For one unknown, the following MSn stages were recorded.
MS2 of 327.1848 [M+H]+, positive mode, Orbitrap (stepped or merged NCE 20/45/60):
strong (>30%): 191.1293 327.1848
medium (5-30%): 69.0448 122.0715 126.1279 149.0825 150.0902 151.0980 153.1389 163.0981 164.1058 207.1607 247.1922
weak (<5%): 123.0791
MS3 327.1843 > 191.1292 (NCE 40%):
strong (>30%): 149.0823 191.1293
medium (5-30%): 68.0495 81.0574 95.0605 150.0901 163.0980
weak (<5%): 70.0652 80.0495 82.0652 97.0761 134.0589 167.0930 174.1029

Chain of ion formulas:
C15H27N4O2S+ -(C5H12O2S)-> C10H15N4+
{"formula": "C15H26N4O2S", "smiles": "C=CCn1c(CS(C)(=O)=O)nnc1N1CCC(C(C)(C)C)C1"}
